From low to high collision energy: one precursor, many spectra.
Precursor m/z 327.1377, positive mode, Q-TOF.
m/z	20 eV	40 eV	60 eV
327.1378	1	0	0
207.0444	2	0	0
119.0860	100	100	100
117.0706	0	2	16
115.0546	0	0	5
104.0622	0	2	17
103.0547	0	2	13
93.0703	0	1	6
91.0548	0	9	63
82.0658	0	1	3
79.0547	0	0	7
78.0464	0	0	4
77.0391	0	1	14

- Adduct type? [M+H]+
- Main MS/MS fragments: 119.0860 C9H11+, 117.0706 C9H9+, 104.0622 C8H8+, 103.0547 C8H7+, 91.0548 C7H7+, 77.0391 C6H5+
- Molecular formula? C15H22N2O4S
- What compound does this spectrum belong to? 1-{[(3,5-dimethylphenyl)methyl]sulfamoyl}piperidine-4-carboxylic acid
- Report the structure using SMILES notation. Cc1cc(C)cc(CNS(=O)(=O)N2CCC(C(=O)O)CC2)c1
